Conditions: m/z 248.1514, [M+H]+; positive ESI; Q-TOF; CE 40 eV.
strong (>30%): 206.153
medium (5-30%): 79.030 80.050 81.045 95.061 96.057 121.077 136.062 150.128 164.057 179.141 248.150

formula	C12H17N5O
fragments	164.057 C6H6N5O+, 136.062 C5H6N5+
smiles	O=c1[nH]nc2ccc(N3CCCCCCC3)nn12
